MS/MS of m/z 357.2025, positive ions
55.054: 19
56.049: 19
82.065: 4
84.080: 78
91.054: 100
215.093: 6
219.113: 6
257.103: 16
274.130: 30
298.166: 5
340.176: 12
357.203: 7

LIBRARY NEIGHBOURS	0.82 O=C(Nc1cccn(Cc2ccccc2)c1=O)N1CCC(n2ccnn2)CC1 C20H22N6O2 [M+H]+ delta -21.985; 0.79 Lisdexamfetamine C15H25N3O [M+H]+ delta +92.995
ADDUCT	[M+H]+
NEUTRAL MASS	356.1961
FORMULA	C18H24N6O2
DIAGNOSTIC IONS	91.054 = benzyl/tropylium; 84.080 = tetrahydropyridinium (piperidine type)
SMILES	NC(=O)CCN(Cc1ccccc1)C(=O)c1cn(C2CCNCC2)nn1
INSTRUMENT	Orbitrap ID-X
COLLISION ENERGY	NCE 20/30/60 merged
